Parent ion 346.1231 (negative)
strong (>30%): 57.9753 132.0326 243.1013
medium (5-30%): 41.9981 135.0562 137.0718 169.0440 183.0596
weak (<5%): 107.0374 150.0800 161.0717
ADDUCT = [M-H]-
FORMULA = C17H21N3O3S
FRAGMENTS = 169.0440 C7H9N2OS-; 135.0562 C7H7N2O-; 57.9753 CNS-
DIAGNOSTIC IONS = 41.9981 = cyanate
SMILES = CCCc1cc(=O)nc(SCC(=O)Nc2ccc(OCC)cc2)[nH]1
INSTRUMENT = Orbitrap ID-X
COLLISION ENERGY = NCE 60%
